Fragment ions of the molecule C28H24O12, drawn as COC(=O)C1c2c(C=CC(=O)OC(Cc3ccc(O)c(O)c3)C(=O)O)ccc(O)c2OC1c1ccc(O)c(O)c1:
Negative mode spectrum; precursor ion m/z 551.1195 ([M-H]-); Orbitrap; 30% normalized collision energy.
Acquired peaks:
109.030 16; 135.045 5; 179.035 2; 185.024 3; 197.045 8; 229.013 3;
231.029 19; 277.049 4; 293.044 8; 295.060 7; 321.039 100; 339.049 10;
353.064 23
